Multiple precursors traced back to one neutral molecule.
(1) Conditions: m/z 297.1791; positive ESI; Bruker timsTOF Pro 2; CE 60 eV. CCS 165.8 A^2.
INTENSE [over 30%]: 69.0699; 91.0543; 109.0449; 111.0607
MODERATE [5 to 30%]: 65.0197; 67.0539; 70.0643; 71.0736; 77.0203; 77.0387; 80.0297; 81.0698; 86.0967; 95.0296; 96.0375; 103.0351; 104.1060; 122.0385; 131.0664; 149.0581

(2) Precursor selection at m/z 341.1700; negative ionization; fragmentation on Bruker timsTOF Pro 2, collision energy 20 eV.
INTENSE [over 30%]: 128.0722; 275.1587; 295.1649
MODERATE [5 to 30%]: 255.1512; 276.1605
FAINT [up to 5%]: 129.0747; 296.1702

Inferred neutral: 296.1718 from 297.1791 as [M+H]+; 296.1718 from 341.1700 as [M+HCOO]-
formula	C13H23F3N2O2
fragments	from the [M+H]+ precursor, 111.0607 C7H8F+, 109.0449 C7H6F+, 77.0203 C3H3F2+, 69.0699 C5H9+, 67.0539 C5H7+
smiles	CC(C)C(CO)NC(=O)NC(C1CCCC1)C(F)(F)F
